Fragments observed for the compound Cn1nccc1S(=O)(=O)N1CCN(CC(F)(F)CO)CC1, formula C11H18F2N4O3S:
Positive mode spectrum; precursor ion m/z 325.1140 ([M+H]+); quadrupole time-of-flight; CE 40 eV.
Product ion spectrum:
mass = { 99.0929,110.0848,118.0674,138.0736,140.0952,143.0985,160.1015,179.1001 };
abundance = { 0.699,0.160,0.650,1.000,0.131,0.048,0.240,0.065 };
annotation = ["C5H11N2+","","","C5H10F2NO+","C7H12N2O+","C7H12FN2+","C7H13FN2O+","C7H13F2N2O+"]
